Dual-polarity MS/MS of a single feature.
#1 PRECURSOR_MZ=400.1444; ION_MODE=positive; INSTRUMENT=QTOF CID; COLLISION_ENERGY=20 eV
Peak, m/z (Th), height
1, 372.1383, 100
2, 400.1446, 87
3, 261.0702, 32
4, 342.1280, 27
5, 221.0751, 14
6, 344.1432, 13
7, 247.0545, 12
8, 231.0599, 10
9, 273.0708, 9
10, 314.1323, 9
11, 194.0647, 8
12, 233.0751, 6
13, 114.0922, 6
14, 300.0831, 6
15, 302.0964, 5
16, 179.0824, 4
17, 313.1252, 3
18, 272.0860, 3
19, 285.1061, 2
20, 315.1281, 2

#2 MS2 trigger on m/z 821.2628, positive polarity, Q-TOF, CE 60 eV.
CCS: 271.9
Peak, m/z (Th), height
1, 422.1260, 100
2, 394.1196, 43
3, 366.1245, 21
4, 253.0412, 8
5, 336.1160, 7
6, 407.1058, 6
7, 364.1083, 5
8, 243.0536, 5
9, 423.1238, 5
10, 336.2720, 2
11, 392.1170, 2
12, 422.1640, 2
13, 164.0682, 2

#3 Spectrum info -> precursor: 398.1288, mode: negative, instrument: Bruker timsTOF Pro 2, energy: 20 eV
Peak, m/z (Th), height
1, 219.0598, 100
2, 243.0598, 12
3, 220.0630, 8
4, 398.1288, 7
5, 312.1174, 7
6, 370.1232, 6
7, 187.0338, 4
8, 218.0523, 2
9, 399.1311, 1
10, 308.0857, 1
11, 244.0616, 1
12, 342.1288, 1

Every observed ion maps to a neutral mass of 399.1371 from 400.1444 as [M+H]+, 399.1368 from 821.2628 as [2M+Na]+, 399.1361 from 398.1288 as [M-H]-.
Which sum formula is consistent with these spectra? C19H21N5O3S. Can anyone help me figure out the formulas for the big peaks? from the [2M+Na]+ precursor, 422.1260 C19H21N5NaO3S+; 253.0412 C12H10N2NaOS+. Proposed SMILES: COc1ccc(C)cc1-c1csc(NC(=O)c2cn(CC3(C)COC3)nn2)n1.
